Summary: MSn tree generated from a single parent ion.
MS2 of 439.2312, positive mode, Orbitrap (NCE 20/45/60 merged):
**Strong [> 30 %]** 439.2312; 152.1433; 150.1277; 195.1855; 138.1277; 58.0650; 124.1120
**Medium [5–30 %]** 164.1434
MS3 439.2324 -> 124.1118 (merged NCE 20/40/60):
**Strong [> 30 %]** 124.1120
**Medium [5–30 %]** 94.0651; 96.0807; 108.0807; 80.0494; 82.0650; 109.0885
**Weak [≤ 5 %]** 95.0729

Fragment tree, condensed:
C22H30F3N4O2+ -(C14H16F3N3O2)-> C8H14N+
Name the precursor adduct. [M+H]+. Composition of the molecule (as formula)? C22H29F3N4O2. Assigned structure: CC(C(=O)N1CC(=O)Nc2cc(C(F)(F)F)ccc21)N1CCCC2(CCN(C)CC2)C1.
